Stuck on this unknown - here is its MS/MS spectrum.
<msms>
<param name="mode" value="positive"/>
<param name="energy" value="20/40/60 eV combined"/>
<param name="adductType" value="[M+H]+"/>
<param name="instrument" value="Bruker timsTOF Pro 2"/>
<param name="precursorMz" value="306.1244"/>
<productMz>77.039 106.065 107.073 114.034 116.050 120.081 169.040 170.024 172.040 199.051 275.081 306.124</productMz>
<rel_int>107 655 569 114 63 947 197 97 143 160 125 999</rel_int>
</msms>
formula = C18H15N3O2
smiles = c1(=O)[nH]c(CN(C)c2ccccc2)nc2c1oc1ccccc12
